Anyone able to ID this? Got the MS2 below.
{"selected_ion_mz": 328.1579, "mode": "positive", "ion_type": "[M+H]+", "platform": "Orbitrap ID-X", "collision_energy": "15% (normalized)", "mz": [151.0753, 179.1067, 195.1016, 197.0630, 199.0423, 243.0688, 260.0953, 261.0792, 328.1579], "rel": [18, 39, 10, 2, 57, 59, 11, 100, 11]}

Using [M+H]+, the arithmetic 328.1579 - 1.0073 gives 327.1506 Da for M.
Candidates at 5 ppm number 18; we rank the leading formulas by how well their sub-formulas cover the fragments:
C16H25NO4S +0.6 ppm, 66%
C14H19F2N5O2 -0.2 ppm, 63%
C14H27F2NOS2 +1.3 ppm, 46%
C19H22ClN3 +1.2 ppm, 24%
C9H25N7O2S2 -1.5 ppm, 24%
Fragment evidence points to C16H25NO4S; deviation +0.6 ppm, 5 rings plus double bonds.
Here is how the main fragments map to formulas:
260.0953 C11H18NO4S+, loss of C5H8
243.0688 C11H15O4S+, loss of C5H11N
199.0423 C9H11O3S+, loss of C7H15NO
179.1067 C11H15O2+, loss of C5H11NO2S
151.0753 C9H11O2+, loss of C7H15NO2S
Matched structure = N-cyclopentyl-2,5-diethoxy-4-methylbenzenesulfonamide, C16H25NO4S, CCOc1cc(S(=O)(=O)NC2CCCC2)c(OCC)cc1C
